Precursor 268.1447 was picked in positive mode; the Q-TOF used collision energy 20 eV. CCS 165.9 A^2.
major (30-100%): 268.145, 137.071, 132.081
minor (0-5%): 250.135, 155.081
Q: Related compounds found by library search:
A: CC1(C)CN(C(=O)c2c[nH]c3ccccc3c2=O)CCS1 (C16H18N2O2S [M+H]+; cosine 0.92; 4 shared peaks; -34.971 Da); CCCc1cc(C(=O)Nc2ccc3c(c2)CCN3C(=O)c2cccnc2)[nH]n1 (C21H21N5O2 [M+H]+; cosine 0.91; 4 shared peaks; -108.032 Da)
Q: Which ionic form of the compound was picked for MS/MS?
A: [M+H-NH3]+
Q: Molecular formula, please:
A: C16H20N4O
Q: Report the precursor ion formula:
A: C16H18N3O+
Q: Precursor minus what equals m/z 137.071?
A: C9H9N
Q: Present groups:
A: amide; primary amine; benzene ring; imidazole
Q: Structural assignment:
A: CC(C)c1nc(C(=O)NC2Cc3ccccc3C2N)c[nH]1
